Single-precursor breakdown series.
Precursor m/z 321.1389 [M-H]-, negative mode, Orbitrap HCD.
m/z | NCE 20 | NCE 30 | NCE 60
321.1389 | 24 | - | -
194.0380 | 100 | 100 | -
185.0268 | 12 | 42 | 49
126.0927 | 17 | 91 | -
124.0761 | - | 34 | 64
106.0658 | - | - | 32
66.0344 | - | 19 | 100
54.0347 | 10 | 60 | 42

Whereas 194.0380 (C10H9ClNO-) is the most intense fragment under gentle conditions, 66.0344 (C4H4N-) prevails under harsh ones.
Question: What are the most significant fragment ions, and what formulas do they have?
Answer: 194.0380 C10H9ClNO-; 126.0927 C7H12NO-; 124.0761 C7H10NO-; 106.0658 C7H8N-; 66.0344 C4H4N-; 54.0347 C3H4N-
Question: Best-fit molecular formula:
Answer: C17H23ClN2O2
Question: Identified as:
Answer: N-[1-(4-chlorophenyl)propyl]-2-(hydroxymethyl)-7-azabicyclo[2.2.1]heptane-7-carboxamide
Question: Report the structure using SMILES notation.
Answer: CCC(NC(=O)N1C2CCC1C(CO)C2)c1ccc(Cl)cc1
